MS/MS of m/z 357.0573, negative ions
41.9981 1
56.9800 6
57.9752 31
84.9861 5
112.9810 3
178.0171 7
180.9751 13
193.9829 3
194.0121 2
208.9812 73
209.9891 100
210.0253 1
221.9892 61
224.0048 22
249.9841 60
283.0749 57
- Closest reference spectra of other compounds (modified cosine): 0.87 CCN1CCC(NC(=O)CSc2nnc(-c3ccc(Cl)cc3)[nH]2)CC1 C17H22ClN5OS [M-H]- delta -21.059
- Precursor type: [M-H]-
- Anyone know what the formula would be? C17H15ClN4OS
- Main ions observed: 249.9841 C10H5ClN3OS-; 224.0048 C9H7ClN3S-; 221.9892 C9H5ClN3S-; 209.9891 C8H5ClN3S-; 178.0171 C8H5ClN3-; 84.9861 C2HN2S-; 57.9752 CNS-; 56.9800 C2HS-
- Top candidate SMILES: N(C(=O)CSc1n[nH]c(-c2ccc(Cl)cc2)n1)c1ccccc1C
- MS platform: Orbitrap ID-X
- Energy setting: 45% (normalized)
